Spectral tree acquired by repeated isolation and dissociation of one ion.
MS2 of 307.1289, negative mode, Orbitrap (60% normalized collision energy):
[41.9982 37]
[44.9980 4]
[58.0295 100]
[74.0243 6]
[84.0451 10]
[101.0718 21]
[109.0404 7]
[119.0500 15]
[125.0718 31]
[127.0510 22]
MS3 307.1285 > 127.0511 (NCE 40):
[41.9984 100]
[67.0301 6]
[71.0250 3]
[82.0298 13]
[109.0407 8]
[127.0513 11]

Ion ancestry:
C15H19N2O5- -(C10H12O3)-> C5H7N2O2-
ADDUCT	[M-H]-
FORMULA	C15H20N2O5
CLASS	1-hydroxy-2-unsubstituted benzenoids
SMILES	CC(=O)NC(CCC(=O)O)C(=O)NCCc1ccc(O)cc1
